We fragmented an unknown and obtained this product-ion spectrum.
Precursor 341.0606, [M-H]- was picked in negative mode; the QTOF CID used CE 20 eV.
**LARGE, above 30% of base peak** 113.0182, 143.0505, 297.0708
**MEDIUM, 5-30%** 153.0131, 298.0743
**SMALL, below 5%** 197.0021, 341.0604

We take [M-H]-, so the intact neutral weighs 341.0606 + 1.0073 = 342.0679 Da.
Of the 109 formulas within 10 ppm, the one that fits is C17H14N2O4S (+1.3 ppm, RDBE 12).
Given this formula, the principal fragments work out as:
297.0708 C16H13N2O2S-, loss of carbon dioxide (CO2)
197.0021 C7H5N2O3S-, loss of C10H8O
153.0131 C6H5N2OS-, loss of C11H8O3
143.0505 C10H7O-, loss of C7H6N2O3S
113.0182 C4H5N2S-, loss of C13H8O4
Proposed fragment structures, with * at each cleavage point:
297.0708 *c1csc(CNC(=O)COc2cccc3ccccc23)n1
197.0021 *CC(=O)NCc1nc(C(=O)O)cs1
153.0131 *CC(=O)NCc1nc(*)cs1
143.0505 *Oc1cccc2ccccc12
The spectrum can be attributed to 2-{[2-(naphthalen-1-yloxy)acetamido]methyl}-1,3-thiazole-4-carboxylic acid, C17H14N2O4S, O=C(COc1cccc2ccccc12)NCc1nc(C(=O)O)cs1.
